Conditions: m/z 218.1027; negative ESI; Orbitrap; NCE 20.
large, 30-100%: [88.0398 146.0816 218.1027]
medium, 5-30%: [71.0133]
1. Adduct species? [M-H]-
2. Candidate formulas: C10H18FNOS (+3.0 ppm), C9H17NO5 (-3.2 ppm), C5H13F4N5 (-3.3 ppm)
3. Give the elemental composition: C9H17NO5
4. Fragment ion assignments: 146.0816 C6H12NO3-, 88.0398 C3H6NO2-, 71.0133 C3H3O2-
5. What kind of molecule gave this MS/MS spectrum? Alcohols and polyols
6. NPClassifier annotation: Amino acids and Peptides; Small peptides; Dipeptides
7. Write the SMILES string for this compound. CC(C)(CO)C(O)C(=O)NCCC(=O)O
8. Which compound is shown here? pantothenic acid
9. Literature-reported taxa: Caenorhabditis elegans
